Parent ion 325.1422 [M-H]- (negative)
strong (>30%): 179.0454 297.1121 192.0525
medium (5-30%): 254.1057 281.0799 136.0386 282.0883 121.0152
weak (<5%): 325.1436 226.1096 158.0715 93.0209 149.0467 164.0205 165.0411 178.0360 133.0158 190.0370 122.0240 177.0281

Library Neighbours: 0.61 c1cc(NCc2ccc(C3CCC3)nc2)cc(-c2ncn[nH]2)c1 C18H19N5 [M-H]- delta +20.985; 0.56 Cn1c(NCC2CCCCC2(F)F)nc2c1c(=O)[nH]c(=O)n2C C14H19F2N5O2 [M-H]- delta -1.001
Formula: C16H18N6O2
Smiles: c12[nH]c(NCC3(c4ccccn4)CCC3)nc1c(=O)[nH]c(=O)n2C
Instrument: Bruker timsTOF Pro 2
Collision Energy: 40 eV
Ccs: 180.9
